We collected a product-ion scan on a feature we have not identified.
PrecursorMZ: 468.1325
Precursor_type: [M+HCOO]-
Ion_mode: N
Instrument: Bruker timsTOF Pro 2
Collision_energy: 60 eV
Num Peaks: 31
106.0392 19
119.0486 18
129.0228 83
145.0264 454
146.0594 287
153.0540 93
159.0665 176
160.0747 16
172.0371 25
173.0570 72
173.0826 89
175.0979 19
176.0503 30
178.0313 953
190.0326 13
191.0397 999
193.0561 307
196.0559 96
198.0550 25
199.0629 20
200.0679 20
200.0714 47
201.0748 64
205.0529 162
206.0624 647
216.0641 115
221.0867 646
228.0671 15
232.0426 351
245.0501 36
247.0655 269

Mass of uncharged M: 423.1341. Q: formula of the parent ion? C20H21F3N5O3S-. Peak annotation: 221.0867 C10H13N4S-; 191.0397 C8H7N4S-; 145.0264 C7H4F3-. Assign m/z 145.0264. C7H4F3-. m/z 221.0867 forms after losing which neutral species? C10H8F3NO3. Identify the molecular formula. C19H20F3N5OS. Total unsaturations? 11. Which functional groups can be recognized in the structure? amide; thioether; benzene ring; pyrimidine; trifluoromethyl. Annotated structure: C(NC(=O)CCc1c(C)nc2nc(SC)nn2c1C)c1cccc(C(F)(F)F)c1.
